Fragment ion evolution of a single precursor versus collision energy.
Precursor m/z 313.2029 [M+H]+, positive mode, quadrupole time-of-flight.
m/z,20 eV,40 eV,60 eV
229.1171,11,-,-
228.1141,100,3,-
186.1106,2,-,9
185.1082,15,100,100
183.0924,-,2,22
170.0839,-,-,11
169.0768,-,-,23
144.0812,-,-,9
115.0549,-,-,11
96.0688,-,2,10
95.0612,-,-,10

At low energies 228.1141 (C13H14N3O+) dominates the spectrum; 185.1082 (C12H13N2+) does so at high energies.
FORMULA: C18H24N4O
NAME: 3-cyclobutyl-3-methyl-1-[2-(1-methyl-1H-imidazol-2-yl)-1-phenylethyl]urea
SMILES: CN(C(=O)NC(Cc1nccn1C)c1ccccc1)C1CCC1
